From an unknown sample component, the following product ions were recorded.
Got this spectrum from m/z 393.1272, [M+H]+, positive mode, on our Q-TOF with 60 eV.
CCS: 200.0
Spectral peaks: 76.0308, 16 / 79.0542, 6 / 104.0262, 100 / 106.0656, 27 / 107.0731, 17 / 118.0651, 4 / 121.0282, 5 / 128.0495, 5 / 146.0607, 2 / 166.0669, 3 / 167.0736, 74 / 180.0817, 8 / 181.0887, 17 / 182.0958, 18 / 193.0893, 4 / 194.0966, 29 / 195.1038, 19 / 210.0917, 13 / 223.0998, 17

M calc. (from [M+H]+): 393.1272 - 1.0073 = 392.1199 Da
165 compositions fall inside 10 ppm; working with C22H20N2O3S (+1.2 ppm; RDBE 14).
Product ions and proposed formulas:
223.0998 C15H13NO+, loss of C7H8NO2S
194.0966 C14H12N+, loss of C8H9NO3S
182.0958 C13H12N+, loss of C9H9NO3S
107.0731 C7H9N+, loss of C15H12NO3S
106.0656 C7H8N+, loss of C15H13NO3S
104.0262 C7H4O+, loss of C15H17N2O2S
76.0308 C6H4+, loss of C16H17N2O3S
Fragment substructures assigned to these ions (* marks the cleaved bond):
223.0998 *c1ccc(C(=O)N2CCc3ccccc32)cc1
107.0731 *Nc1ccc(C)cc1
106.0656 *Nc1ccc(C)cc1
104.0262 *C(=O)c1ccc(*)cc1
Result: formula C22H20N2O3S, SMILES Cc1ccc(NS(=O)(=O)c2ccc(C(=O)N3CCc4ccccc43)cc2)cc1
